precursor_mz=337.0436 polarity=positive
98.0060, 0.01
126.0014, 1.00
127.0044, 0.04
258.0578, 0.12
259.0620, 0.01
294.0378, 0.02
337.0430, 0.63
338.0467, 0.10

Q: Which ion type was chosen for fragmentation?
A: [M+H]+
Q: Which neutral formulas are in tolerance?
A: C11H13ClN2O8 (+0.8 ppm), C12H9ClN6O4 (-3.1 ppm), C13H12N4O3S2 (+3.7 ppm); 124 CHNOPSFCl formulas within 10 ppm
Q: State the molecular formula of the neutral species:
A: C13H12N4O3S2
Q: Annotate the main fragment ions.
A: 258.0578 C12H10N4OS+, 126.0014 C5H4NOS+
Q: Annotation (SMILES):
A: Cc1ncsc1-c1nc(-c2cccc(NS(C)(=O)=O)c2)no1
Q: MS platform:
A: Bruker timsTOF Pro 2
Q: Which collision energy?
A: 20 eV
Q: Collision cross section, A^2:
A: 186.8
